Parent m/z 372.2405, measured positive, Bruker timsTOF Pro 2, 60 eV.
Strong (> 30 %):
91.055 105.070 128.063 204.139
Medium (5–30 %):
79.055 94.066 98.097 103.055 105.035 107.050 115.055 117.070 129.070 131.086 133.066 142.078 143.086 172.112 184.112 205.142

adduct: [M+H]+
neutral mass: 371.2321
fragments: 204.139 C13H18NO+; 143.086 C11H11+; 129.070 C10H9+; 128.063 C10H8+; 117.070 C9H9+; 105.070 C8H9+; 98.097 C6H12N+; 91.055 C7H7+
formula: C20H29N5O2
groups: alcohol, tertiary amine, benzene ring, piperidine
smiles: OCC1(c2ccccc2)CCCN(Cc2nnnn2CC2CCOCC2)C1
